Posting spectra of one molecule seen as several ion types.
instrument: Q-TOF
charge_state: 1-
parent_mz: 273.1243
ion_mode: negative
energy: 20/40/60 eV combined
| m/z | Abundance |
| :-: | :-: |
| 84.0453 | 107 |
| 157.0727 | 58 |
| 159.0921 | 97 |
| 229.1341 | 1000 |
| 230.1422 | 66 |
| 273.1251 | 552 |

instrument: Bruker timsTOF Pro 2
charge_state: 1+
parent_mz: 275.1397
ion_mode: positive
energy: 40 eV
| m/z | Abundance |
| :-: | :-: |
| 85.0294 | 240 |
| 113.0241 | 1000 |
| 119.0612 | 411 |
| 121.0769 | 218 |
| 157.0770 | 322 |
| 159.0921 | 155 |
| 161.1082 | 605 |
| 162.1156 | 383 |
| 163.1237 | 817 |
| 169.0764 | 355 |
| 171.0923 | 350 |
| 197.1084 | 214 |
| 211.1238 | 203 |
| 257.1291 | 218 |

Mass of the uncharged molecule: 274.1316 from 273.1243 as [M-H]-, 274.1324 from 275.1397 as [M+H]+.
{"formula": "C15H18N2O3", "fragments": "from the [M-H]- precursor, 229.1341 C14H17N2O-, 159.0921 C10H11N2-, 84.0453 C4H6NO-", "smiles": "O=C(O)C1CC1C(=O)Nc1ccccc1N1CCCC1"}
